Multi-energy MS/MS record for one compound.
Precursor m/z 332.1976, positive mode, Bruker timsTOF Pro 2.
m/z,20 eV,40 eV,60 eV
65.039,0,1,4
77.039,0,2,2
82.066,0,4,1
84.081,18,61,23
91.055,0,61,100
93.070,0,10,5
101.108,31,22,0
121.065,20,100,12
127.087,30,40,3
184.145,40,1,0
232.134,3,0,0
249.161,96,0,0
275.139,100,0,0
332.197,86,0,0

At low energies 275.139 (C15H19N2O3+) dominates the spectrum; 91.055 (C7H7+) does so at high energies.
How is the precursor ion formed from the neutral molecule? [M+H]+. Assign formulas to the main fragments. 275.139 C15H19N2O3+, 249.161 C14H21N2O2+, 184.145 C9H18N3O+, 127.087 C6H11N2O+, 121.065 C8H9O+, 101.108 C5H13N2+, 93.070 C7H9+, 91.055 C7H7+. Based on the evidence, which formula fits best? C18H25N3O3. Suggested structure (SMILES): C=CCNC(=O)NC1CCN(C(=O)Cc2ccccc2OC)CC1.
